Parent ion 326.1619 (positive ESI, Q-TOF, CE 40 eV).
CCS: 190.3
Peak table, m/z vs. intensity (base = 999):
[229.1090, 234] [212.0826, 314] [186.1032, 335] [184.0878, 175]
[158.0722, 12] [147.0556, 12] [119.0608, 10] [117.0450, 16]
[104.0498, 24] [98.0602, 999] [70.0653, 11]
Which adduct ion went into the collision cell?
[M+H]+
Computed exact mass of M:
325.1539
Precursor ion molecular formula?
C17H20N5O2+
Exercise: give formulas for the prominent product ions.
229.1090 C12H13N4O+, 212.0826 C12H10N3O+, 186.1032 C11H12N3+, 184.0878 C11H10N3+, 98.0602 C5H8NO+
The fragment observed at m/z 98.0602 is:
C5H8NO+
How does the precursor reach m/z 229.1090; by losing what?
C5H7NO
Formula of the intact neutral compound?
C17H19N5O2
RDBE:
11
Functional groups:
amide, lactam, benzene ring
Predicted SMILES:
C1(=O)CC(NC(=O)c2ccc(-c3nc(C4CC4)n[nH]3)cc2)CN1C
Common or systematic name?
4-(3-cyclopropyl-1H-1,2,4-triazol-5-yl)-N-(1-methyl-5-oxopyrrolidin-3-yl)benzamide
